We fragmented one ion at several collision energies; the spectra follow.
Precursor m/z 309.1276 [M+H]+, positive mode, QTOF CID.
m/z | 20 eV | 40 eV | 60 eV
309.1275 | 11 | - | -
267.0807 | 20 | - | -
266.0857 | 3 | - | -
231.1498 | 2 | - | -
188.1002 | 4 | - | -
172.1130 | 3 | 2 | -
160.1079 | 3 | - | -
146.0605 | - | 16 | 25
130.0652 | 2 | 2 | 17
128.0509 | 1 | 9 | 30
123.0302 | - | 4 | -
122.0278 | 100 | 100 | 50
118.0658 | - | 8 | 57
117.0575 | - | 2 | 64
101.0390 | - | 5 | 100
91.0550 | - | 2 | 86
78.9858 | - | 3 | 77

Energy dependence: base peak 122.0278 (C3H8NO2S+) at low CE -> 101.0390 (C8H5+) at high CE.
- Assigned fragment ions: 267.0807 C12H15N2O3S+; 146.0605 C9H8NO+; 130.0652 C9H8N+; 128.0509 C9H6N+; 122.0278 C3H8NO2S+; 118.0658 C8H8N+; 117.0575 C8H7N+; 101.0390 C8H5+
- Formula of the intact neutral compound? C15H20N2O3S
- 2D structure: C#Cc1cccc(N(C(=O)CN(C)S(C)(=O)=O)C(C)C)c1
